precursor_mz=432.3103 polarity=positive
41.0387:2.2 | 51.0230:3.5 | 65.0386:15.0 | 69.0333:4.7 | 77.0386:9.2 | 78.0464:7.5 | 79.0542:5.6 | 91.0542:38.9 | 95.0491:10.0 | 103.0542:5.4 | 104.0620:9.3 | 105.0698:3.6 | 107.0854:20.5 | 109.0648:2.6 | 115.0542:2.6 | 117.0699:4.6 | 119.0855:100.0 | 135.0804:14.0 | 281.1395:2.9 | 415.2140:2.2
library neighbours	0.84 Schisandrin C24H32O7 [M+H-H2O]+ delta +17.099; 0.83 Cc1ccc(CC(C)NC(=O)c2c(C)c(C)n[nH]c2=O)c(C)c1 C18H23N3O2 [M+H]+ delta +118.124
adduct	[M+H-H2O]+
formula	C26H43NO5
precursor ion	C26H42NO4+
fragments	135.0804 C9H11O+; 119.0855 C9H11+; 107.0854 C8H11+; 91.0542 C7H7+; 65.0386 C5H5+
class	Lipids and lipid-like molecules > Steroids and steroid derivatives > Bile acids, alcohols and derivatives
np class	Terpenoids / Steroids
smiles	CC(CCC(=O)NCC(=O)O)C1CCC2C3CCC4CC(O)CCC4(C)C3CC(O)C12C
name	Glycodeoxycholic acid
reported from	Streptomyces nigra, Caenorhabditis elegans
instrument	Orbitrap ID-X, MSn scans merged into one pseudo-MS2
collision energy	merged NCE 15/20/40/60
